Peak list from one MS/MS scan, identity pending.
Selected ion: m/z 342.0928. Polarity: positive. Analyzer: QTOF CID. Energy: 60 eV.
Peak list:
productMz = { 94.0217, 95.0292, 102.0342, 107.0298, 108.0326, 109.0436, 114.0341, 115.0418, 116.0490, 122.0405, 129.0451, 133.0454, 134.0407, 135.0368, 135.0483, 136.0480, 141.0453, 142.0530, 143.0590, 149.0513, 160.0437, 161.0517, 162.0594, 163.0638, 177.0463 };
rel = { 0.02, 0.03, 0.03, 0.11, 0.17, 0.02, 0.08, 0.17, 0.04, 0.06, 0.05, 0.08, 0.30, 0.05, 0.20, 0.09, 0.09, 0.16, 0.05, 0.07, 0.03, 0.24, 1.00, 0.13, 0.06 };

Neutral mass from [M+H]+: 342.0928 - 1.0073 = 341.0855 Da.
Formula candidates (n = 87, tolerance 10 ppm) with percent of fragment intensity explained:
C15H12FN7S -1.1 ppm, 100%
C12H10F3N7O2 +2.1 ppm, 100%
C14H16FN3O4S +2.8 ppm, 100%
No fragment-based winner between C14H16FN3O4S and C15H12FN7S; C14H16FN3O4S is assigned (+2.8 ppm, RDBE 8).
The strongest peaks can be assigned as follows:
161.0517 C9H6FN2+, loss of C5H11NO4S
141.0453 C9H5N2+, loss of C5H12FNO4S
These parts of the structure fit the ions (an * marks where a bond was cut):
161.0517 *c1ccc(-n2cccn2)c(F)c1
141.0453 *c1ccc(-n2cccn2)c(*)c1
Our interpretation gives methyl 2-[3-fluoro-4-(1H-pyrazol-1-yl)benzenesulfonamido]-2-methylpropanoate (C14H16FN3O4S): COC(=O)C(C)(C)NS(=O)(=O)c1ccc(-n2cccn2)c(F)c1
